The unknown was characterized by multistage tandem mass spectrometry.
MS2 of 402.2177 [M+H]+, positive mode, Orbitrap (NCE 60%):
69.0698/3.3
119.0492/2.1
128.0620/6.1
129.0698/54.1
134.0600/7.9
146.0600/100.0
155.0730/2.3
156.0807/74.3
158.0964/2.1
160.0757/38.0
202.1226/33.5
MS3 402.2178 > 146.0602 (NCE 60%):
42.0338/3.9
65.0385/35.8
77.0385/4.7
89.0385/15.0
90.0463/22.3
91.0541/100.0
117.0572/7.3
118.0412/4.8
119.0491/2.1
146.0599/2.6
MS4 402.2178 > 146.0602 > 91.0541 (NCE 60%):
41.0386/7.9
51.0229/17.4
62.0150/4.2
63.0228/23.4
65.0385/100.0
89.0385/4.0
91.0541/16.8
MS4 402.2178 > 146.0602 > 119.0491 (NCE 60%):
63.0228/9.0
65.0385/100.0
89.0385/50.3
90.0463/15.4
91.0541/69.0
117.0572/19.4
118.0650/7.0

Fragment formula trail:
C25H28N3O2+ -(C16H20N2O)-> C9H8NO+ -(C2HNO)-> C7H7+
C25H28N3O2+ -(C16H20N2O)-> C9H8NO+ -(CHN)-> C8H7O+
formula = C25H27N3O2
class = Amino acids, peptides, and analogues
smiles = c1cccc2[nH]c3c(c12)CN(C(=O)C(CC(C)C)N1Cc2ccccc2C1=O)CC3
